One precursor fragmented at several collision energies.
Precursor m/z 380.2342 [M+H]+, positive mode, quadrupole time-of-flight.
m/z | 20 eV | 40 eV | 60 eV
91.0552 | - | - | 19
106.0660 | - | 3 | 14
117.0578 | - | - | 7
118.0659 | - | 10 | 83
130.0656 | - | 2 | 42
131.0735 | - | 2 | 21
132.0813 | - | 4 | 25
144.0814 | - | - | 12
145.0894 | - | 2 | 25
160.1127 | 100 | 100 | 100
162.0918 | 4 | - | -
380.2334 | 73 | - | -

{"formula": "C23H29N3O2", "smiles": "CCNC(=O)c1ccc(CNC(=O)CCN2c3ccccc3CCC2C)cc1"}
